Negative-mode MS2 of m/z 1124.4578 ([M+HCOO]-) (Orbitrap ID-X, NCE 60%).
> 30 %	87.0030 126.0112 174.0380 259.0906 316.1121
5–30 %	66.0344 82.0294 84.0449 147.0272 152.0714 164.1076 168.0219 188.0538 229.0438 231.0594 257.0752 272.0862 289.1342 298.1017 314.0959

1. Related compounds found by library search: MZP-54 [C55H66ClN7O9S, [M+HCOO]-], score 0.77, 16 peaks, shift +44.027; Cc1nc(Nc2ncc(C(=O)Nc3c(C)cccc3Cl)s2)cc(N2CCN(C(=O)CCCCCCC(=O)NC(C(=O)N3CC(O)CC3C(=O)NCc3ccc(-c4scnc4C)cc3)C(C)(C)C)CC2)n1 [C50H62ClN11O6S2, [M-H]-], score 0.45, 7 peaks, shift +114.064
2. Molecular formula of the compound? C57H70ClN7O10S
3. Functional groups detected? amide, alcohol, aniline nitrogen, benzene ring, pyrrolidine, thiazole, aryl chloride
4. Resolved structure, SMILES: CC(=O)N1c2ccc(-c3ccc(C(=O)NCCOCCOCCOCCOCC(=O)NC(C(=O)N4CC(O)CC4C(=O)NCc4ccc(-c5scnc5C)cc4)C(C)(C)C)cc3)cc2C(Nc2ccc(Cl)cc2)CC1C
5. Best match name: MZP-55
